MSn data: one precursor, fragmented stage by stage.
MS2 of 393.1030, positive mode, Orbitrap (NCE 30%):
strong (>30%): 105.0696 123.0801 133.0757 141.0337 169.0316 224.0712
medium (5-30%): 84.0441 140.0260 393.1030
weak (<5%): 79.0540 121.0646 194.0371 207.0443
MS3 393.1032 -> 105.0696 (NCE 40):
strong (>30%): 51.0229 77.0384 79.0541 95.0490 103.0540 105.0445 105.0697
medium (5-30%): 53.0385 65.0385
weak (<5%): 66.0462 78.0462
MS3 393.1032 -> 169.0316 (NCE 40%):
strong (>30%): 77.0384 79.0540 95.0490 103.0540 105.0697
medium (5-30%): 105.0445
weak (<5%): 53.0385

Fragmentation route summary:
C19H22ClN2O3S+ -(C11H13ClN2O3S)-> C8H9+
C19H22ClN2O3S+ -(C11H13ClN2O)-> C8H9O2S+
Which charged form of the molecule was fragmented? [M+H]+. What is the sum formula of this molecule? C19H21ClN2O3S. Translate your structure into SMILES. Cc1ccc(S(=O)(=O)NCC2CC(=O)N(c3ccc(Cl)cc3)C2)c(C)c1.
